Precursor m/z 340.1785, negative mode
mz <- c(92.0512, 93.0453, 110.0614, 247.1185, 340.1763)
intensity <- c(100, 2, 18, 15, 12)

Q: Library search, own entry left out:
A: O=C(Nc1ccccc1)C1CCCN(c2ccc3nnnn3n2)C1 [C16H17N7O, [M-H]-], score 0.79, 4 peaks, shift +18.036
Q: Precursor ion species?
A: [M-H]-
Q: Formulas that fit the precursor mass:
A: C18H23N5O2 (+1.8 ppm), C16H28N3O3P (-3.1 ppm), C13H23F4N5O (+5.6 ppm), C16H22F3N5 (+8.9 ppm); 32 CHNOPSFCl formulas within 10 ppm
Q: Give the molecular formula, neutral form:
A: C18H23N5O2
Q: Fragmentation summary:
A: 247.1185 C12H15N4O2-, 110.0614 C6H8NO-, 92.0512 C6H6N-
Q: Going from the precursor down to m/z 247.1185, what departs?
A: C6H7N
Q: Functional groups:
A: amide, urea, benzene ring, piperidine, pyrazole
Q: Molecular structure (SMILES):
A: CN(C(=O)C1CCCN(C(=O)Nc2ccccc2)C1)c1cnn(C)c1
Q: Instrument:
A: Bruker timsTOF Pro 2
Q: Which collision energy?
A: 20 eV
Q: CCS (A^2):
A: 180.5
